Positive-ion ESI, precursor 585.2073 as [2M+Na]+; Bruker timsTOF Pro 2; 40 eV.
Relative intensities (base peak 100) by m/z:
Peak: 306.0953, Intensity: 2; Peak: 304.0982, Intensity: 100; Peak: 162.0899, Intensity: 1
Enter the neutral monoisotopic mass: 281.1086
Based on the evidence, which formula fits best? C14H19NO3S
Top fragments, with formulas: 304.0982 C14H19NNaO3S+
Annotation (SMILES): Cc1cscc1C(=O)N1CCCCC1CCC(=O)O
Identify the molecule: 3-[1-(4-methylthiophene-3-carbonyl)piperidin-2-yl]propanoic acid
